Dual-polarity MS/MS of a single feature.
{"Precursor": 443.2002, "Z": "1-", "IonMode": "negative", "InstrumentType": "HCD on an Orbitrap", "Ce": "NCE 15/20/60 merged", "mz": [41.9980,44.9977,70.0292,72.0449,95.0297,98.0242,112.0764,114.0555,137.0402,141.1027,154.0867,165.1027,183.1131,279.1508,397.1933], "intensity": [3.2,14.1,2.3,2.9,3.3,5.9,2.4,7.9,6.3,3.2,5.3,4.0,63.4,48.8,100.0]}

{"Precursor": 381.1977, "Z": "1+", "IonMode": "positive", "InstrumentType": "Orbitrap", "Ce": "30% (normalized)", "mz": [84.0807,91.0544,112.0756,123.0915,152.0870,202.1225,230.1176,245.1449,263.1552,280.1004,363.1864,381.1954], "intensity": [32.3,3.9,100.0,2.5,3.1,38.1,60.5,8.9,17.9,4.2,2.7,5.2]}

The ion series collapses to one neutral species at 398.2020 from 443.2002 as [M+HCOO]-, 398.2010 from 381.1977 as [M+H-H2O]+.
So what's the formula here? C23H27FN2O3. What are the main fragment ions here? from the [M+H-H2O]+ precursor, 263.1552 C15H20FN2O+, 230.1176 C14H16NO2+, 202.1225 C13H16NO+, 112.0756 C6H10NO+, 84.0807 C5H10N+. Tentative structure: CC(O)(CNC(=O)C1CCCN(C(=O)Cc2ccccc2)C1)c1ccc(F)cc1.
